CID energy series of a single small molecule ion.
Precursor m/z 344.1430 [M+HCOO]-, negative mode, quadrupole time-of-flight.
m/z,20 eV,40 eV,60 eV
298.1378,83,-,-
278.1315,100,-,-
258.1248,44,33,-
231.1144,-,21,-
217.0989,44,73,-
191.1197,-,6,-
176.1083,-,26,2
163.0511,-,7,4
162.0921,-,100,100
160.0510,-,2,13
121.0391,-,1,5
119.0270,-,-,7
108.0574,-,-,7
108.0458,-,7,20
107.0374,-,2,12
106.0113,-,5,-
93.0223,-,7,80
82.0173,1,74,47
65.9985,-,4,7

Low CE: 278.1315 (C14H17FN3O2-) most intense. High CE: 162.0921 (C10H12NO-) most intense.
Fragments: 298.1378 C14H18F2N3O2-; 278.1315 C14H17FN3O2-; 258.1248 C14H16N3O2-; 231.1144 C13H15N2O2-; 176.1083 C11H14NO-; 162.0921 C10H12NO-; 160.0510 C8H6N3O-; 108.0458 C6H6NO-
Formula: C14H19F2N3O2
Smiles: O=C(NCc1ccnc(OC2CCCC2)c1)NCC(F)F
